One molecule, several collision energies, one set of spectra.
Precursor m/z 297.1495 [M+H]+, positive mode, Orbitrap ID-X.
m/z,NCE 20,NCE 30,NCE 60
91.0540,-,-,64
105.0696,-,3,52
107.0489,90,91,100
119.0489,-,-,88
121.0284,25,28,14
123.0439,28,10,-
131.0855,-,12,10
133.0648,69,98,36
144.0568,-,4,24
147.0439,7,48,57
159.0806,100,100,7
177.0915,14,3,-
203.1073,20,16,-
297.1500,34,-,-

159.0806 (C11H11O+) is most intense at low collision energy but is overtaken by 107.0489 (C7H7O+) at high collision energy.
{"formula": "C19H20O3", "smiles": "C(CCCc1ccc(O)cc1)C(=O)C=Cc1ccc(O)cc1"}
